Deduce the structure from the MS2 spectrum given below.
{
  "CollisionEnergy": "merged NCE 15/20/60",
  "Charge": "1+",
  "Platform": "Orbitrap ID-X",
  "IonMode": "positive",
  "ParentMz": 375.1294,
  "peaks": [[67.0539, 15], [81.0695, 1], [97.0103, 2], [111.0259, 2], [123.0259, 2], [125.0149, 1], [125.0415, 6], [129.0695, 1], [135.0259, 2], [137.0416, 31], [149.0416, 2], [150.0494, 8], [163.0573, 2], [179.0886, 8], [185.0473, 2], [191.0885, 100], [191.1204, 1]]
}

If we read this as [M+H-H2O]+, the neutral should be 375.1294 + 17.0033 = 392.1327 Da.
Mass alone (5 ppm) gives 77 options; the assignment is C20H25ClN2O2S, error +0.4 ppm, RDBE 9.
Proposed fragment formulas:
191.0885 C12H15S+, loss of C8H9ClN2O
179.0886 C11H15S+, loss of C9H9ClN2O
150.0494 C9H10S+, loss of C11H14ClN2O
137.0416 C8H9S+, loss of C12H15ClN2O
125.0415 C7H9S+, loss of C13H15ClN2O
67.0539 C5H7+, loss of C15H17ClN2OS
Product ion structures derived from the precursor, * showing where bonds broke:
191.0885 *CC1(c2ccc(C(*)C)s2)CCCC1
179.0886 *C(C)c1ccc(C2(*)CCCC2)s1
150.0494 *c1ccc(C2(*)CCCC2)s1
67.0539 *C1(*)CCCC1
The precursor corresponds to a C20H25ClN2O2S species with structure CC(O)c1ccc(C2(CNC(=O)NCc3ccc(Cl)cc3)CCCC2)s1.
